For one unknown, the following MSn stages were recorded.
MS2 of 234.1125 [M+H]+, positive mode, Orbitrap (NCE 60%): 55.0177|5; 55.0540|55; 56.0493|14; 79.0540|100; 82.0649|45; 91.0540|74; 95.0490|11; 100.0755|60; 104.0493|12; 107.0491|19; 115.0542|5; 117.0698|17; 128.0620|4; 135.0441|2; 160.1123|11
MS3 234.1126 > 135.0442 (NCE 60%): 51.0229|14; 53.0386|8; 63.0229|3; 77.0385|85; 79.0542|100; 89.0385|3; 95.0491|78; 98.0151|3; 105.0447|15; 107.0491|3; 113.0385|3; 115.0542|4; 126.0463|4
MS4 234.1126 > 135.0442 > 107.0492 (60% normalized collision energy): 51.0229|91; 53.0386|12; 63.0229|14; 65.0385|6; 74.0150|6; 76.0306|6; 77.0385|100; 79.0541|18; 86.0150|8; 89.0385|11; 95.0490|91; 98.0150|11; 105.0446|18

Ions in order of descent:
C13H16NO3+ -(C5H9NO)-> C8H7O2+ -(CO)-> C7H7O+
FORMULA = C13H15NO3
SMILES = O=C(O)C(c1ccccc1)N1CCCCC1=O
